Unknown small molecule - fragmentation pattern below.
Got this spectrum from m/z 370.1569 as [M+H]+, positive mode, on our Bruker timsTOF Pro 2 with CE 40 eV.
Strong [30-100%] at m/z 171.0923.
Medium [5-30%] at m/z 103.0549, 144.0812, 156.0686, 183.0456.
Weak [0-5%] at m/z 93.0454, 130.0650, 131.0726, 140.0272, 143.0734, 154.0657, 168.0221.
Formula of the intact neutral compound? C20H20FN3O3. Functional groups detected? amide; methoxy; benzene ring; pyrazole; aryl fluoride. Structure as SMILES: COc1ccc(F)c(C(=O)NC(C)c2ccccc2-n2cccn2)c1OC.
